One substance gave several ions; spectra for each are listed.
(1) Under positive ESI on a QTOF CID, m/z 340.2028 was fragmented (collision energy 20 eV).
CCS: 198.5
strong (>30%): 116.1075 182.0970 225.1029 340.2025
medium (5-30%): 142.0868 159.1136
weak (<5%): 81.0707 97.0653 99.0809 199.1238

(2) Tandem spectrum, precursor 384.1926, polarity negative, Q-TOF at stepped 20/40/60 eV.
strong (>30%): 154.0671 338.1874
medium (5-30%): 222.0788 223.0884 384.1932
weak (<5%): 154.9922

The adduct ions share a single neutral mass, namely 339.1955 from 340.2028 as [M+H]+, 339.1944 from 384.1926 as [M+HCOO]-.
- Which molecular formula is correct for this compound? C20H25N3O2
- Annotate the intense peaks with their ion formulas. from the [M+HCOO]- precursor, 338.1874 C20H24N3O2-, 223.0884 C14H11N2O-, 154.0671 C11H8N-
- Which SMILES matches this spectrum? CC(NC(=O)NCCC1CCCO1)c1ccc(-c2cccnc2)cc1
